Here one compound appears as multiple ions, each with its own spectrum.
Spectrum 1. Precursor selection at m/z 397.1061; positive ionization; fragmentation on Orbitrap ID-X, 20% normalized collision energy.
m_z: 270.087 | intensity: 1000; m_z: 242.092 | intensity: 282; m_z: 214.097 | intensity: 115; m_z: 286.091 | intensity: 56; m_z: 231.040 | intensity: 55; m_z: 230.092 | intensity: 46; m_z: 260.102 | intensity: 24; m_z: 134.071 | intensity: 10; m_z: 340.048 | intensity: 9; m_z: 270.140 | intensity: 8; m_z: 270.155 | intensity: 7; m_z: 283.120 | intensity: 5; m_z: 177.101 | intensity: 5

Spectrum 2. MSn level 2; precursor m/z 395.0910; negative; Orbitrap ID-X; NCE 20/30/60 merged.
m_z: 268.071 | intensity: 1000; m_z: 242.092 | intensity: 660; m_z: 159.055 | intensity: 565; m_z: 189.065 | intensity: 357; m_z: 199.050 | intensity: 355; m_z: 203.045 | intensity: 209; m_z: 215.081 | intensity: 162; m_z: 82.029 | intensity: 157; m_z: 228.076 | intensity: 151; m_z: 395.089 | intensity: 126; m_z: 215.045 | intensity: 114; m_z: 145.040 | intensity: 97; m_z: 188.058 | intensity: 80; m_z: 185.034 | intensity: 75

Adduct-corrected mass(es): 396.0988 from 397.1061 as [M+H]+; 396.0983 from 395.0910 as [M-H]-.
formula	C20H17ClN4O3
fragments	from the [M+H]+ precursor, 270.087 C14H12N3O3+; 242.092 C13H12N3O2+; 230.092 C12H12N3O2+; 214.097 C12H12N3O+
smiles	O=C(Cn1c(=O)cnc2cc(C(=O)NC3CC3)ccc21)Nc1ccc(Cl)cc1
